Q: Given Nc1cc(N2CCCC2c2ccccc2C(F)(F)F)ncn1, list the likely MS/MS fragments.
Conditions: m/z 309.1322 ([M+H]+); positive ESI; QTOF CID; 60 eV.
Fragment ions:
strong [>30%]: m/z 164.044, 159.061, 159.043, 123.067, 95.049
medium [5-30%]: m/z 199.074, 179.067, 177.052, 151.037, 149.083, 146.054, 135.065, 133.046, 130.078, 129.071, 128.063, 122.072, 115.055, 109.046, 79.030
CCS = 165.4
